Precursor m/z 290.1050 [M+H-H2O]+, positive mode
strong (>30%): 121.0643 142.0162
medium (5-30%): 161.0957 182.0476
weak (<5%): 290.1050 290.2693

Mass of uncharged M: 307.1088. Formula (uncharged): C15H18ClN3O2. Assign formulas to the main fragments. 182.0476 C8H9ClN3+, 161.0957 C11H13O+, 142.0162 C5H5ClN3+, 121.0643 C8H9O+. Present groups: alcohol; methoxy; benzene ring; pyrimidine; aryl chloride. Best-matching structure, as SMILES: COc1ccc(CC(C)(O)CNc2ncc(Cl)cn2)cc1. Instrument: Orbitrap ID-X. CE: NCE 30%.
